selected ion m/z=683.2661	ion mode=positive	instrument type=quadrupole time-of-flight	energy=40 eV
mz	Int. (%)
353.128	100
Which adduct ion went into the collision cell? [2M+Na]+. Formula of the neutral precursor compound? C18H19FN2O3. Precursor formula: C36H38F2N4NaO6+. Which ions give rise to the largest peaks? 353.128 C18H19FN2NaO3+. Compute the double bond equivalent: 10.
